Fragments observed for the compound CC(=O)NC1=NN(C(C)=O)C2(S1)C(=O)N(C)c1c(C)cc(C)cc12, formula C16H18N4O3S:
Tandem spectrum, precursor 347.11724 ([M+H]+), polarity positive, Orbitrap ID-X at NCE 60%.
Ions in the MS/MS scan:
60.04434/2 132.08073/14 145.07596/3 146.05997/12 159.09155/100 160.09944/18 171.09177/3 172.06317/5 187.08653/70 188.09431/76 189.10205/2 204.11320/10 206.06340/3 246.06961/7
